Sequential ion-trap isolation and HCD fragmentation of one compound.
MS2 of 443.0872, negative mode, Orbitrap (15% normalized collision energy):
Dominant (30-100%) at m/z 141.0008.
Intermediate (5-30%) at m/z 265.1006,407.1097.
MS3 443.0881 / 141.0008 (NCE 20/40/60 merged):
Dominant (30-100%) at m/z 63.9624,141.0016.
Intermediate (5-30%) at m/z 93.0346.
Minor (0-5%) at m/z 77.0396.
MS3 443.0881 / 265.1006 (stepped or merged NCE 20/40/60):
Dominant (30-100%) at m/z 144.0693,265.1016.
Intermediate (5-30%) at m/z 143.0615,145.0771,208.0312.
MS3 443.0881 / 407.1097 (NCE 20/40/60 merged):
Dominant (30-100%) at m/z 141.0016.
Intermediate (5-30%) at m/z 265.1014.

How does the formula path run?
C19H24ClN2O4S2-, minus C13H19ClN2O2S gives C6H5O2S-
C19H24ClN2O4S2-, minus ClH gives C19H23N2O4S2-
{"adduct": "[M+Cl]-", "formula": "C19H24N2O4S2", "smiles": "c12cc(NS(=O)(=O)CC(C)C)ccc1N(S(=O)(=O)c1ccccc1)CCC2"}
